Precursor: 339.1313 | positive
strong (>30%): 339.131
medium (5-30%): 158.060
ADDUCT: [M+H]+
NEUTRAL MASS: 338.1242
CANDIDATE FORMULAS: C17H17F3N2O2 (-0.6 ppm), C16H28Cl2OS (+0.7 ppm), C14H27ClN2OS2 (-3.9 ppm); 34 CHNOPSFCl formulas within 5 ppm
FORMULA: C17H17F3N2O2
FRAGMENTS: 158.060 C10H8NO+
GROUPS: amide, alcohol, benzene ring, pyridine, trifluoromethyl
SMILES: O=C(c1cnc2ccccc2c1)N1CCCC(O)(C(F)(F)F)CC1
NAME: 1-(quinoline-3-carbonyl)-4-(trifluoromethyl)azepan-4-ol
INSTRUMENT: Orbitrap ID-X
COLLISION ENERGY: NCE 20%
